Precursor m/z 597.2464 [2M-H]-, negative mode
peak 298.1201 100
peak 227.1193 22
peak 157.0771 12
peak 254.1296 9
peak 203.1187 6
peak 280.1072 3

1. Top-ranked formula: C16H17N3O3
2. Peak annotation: 298.1201 C16H16N3O3-, 227.1193 C14H15N2O-, 157.0771 C10H9N2-
3. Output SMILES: Cc1ccccc1-n1cc(C(=O)N2CCCC2C(=O)O)cn1
4. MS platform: Bruker timsTOF Pro 2
5. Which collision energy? 40 eV
6. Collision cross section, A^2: 231.6
